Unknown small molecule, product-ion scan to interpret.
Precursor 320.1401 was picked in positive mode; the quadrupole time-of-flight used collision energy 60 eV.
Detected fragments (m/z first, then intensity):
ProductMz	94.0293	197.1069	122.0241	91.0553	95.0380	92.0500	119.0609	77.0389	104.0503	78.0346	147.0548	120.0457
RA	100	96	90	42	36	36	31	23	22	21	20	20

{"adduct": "[M+H]+", "neutral_mass": "319.1321", "precursor_ion": "C19H18N3O2+", "fragments": "197.1069 C13H13N2+, 122.0241 C6H4NO2+, 119.0609 C7H7N2+, 95.0380 C5H5NO+, 94.0293 C5H4NO+, 92.0500 C6H6N+, 91.0553 C7H7+, 77.0389 C6H5+", "formula": "C19H17N3O2", "name": "5-{1-phenyl-1H,2H,3H,4H-pyrrolo[1,2-a]pyrazine-2-carbonyl}pyridin-2-ol", "smiles": "C(=O)(c1ccc(O)nc1)N1CCn2cccc2C1c1ccccc1"}
